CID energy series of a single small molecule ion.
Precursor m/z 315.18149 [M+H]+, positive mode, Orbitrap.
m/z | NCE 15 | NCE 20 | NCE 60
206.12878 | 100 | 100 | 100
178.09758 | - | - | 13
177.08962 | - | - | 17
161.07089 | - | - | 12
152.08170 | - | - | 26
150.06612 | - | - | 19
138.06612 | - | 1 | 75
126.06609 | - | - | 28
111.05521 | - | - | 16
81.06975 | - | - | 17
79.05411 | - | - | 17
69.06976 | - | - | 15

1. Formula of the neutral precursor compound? C17H22N4O2
2. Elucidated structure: COc1nccnc1N1CCC(COc2ncccc2C)CC1
